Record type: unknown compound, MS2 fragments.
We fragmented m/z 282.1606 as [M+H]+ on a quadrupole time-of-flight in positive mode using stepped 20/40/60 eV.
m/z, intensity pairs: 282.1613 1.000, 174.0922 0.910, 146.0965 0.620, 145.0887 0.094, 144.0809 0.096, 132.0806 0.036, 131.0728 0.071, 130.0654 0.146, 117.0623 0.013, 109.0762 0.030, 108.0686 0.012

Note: [M+H]+ assumed; M = 282.1606 - 1.0073 = 281.1533 Da.
Within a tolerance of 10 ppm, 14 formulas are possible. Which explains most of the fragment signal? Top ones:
C9H21ClFN7 +0.8 ppm, 89%
C17H19N3O +1.8 ppm, 99%
C14H20FN3O2 -2.2 ppm, 99%
C7H17F2N9O +3.2 ppm, 99%
C15H24NO2P -4.1 ppm, 97%
Coverage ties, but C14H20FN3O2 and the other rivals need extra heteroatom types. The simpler C17H19N3O is right (+1.8 ppm; RDBE 10).
The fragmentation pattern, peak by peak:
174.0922 C11H12NO+, loss of C6H8N2
146.0965 C10H12N+, loss of C7H8N2O
145.0887 C10H11N+, loss of C7H9N2O
144.0809 C10H10N+, loss of C7H10N2O
130.0654 C9H8N+, loss of C8H12N2O
Best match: Cc1ccc(NCc2ccc3c(c2)CCC(=O)N3C)cn1 [C17H19N3O]
